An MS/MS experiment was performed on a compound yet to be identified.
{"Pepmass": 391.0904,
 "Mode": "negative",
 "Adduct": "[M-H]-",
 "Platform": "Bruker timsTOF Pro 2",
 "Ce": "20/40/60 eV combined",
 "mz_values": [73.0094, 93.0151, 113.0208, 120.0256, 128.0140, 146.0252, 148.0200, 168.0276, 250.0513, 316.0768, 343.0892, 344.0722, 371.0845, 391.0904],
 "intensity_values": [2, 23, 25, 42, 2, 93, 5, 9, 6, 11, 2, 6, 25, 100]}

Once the [M-H]- adduct is accounted for, M = 391.0904 + 1.0073 = 392.0977 Da.
Elemental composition C22H14F2N2O3 (+1.1 ppm, RDBE 16), picked from 188 formulas within 10 ppm.
Assign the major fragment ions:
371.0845 C22H12FN2O3-, loss of hydrogen fluoride (FH)
250.0513 C15H8NO3-, loss of C7H5F2N
168.0276 C8H4F2NO-, loss of C14H9NO2
148.0200 C8H3FNO-, loss of C14H10FNO2
146.0252 C8H4NO2-, loss of C14H9F2NO
120.0256 C7H3FN-, loss of C15H10FNO3
113.0208 C6H3F2-, loss of C16H10N2O3
93.0151 C6H2F-, loss of C16H11FN2O3
Structural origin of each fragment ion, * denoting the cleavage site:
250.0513 *C(=O)c1cccc(N2C(=O)c3ccccc3C2=O)c1
168.0276 *C(=O)NCc1cc(F)ccc1F
146.0252 *N1C(=O)c2ccccc2C1=O
113.0208 *c1cc(F)ccc1F
Solution: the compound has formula C22H14F2N2O3 and SMILES O=C(NCc1cc(F)ccc1F)c1cccc(N2C(=O)c3ccccc3C2=O)c1.
